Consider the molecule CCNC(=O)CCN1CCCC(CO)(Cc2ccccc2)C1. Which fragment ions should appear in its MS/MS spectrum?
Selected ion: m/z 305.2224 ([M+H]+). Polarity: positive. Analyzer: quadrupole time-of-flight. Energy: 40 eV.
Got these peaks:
218.1546 (100, C14H20NO+), 200.1436 (6, C14H18N+), 173.0970 (30, C12H13O+), 155.0863 (2, C12H11+), 145.1016 (5, C11H13+), 131.0497 (2, C9H7O+), 129.0706 (7, C10H9+), 117.0707 (6, C9H9+), 98.0972 (6, C6H12N+), 91.0555 (4, C7H7+)
